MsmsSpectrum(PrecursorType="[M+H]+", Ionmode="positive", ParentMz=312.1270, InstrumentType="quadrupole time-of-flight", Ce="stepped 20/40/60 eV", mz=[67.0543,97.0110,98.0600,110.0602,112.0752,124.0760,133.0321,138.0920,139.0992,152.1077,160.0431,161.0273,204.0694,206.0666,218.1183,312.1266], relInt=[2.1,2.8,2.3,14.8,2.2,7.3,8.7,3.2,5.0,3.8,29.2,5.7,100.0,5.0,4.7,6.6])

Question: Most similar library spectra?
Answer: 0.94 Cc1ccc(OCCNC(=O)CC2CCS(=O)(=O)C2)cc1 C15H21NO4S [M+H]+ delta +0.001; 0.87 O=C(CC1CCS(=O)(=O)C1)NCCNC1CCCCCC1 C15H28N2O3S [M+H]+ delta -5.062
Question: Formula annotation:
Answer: C15H21NO4S
Question: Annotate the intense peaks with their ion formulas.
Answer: 218.1183 C13H16NO2+, 204.0694 C8H14NO3S+, 161.0273 C6H9O3S+, 160.0431 C6H10NO2S+, 139.0992 C8H13NO+, 133.0321 C5H9O2S+, 124.0760 C7H10NO+, 110.0602 C6H8NO+
Question: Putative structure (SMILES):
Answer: C1C(CC(=O)NCCOc2cccc(C)c2)CCS1(=O)=O
